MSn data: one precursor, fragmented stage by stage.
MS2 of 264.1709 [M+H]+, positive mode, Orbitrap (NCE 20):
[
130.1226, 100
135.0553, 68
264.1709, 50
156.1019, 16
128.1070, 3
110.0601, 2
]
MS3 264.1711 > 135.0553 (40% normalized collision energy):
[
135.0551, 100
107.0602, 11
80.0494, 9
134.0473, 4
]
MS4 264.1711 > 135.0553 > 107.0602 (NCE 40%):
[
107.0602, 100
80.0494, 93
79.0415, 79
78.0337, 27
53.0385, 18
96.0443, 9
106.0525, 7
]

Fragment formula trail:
C14H22N3O2+ -(C7H15NO)-> C7H7N2O+ -(CO)-> C6H7N2+
1. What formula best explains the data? C14H21N3O2
2. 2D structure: CCN(CC1CCCO1)C(=O)Nc1ccncc1C
